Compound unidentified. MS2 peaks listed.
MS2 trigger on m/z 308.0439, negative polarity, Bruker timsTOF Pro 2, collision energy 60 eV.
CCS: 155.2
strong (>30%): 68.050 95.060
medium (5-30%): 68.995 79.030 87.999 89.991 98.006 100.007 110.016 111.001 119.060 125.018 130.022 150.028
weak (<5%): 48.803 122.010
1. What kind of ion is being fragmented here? [M-H]-
2. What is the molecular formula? C9H10F3N5O2S
3. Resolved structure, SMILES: Cc1cnn(C)c1S(=O)(=O)Nc1c[nH]nc1C(F)(F)F
